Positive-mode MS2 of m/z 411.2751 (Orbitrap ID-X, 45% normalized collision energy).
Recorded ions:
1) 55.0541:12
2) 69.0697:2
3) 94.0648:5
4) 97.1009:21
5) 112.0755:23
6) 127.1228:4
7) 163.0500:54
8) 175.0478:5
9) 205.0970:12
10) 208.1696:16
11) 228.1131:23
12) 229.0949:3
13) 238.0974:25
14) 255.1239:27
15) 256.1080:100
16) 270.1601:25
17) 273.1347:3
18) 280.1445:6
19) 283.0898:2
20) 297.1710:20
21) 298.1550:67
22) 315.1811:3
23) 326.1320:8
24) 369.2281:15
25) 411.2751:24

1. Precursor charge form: [M+H]+
2. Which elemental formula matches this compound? C24H34N4O2
3. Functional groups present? amide, benzene ring, piperidine
4. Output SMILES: N1(c2nc3ccccc3nc2OCCC)CCCC(C(=O)NC2CCCCC2C)C1
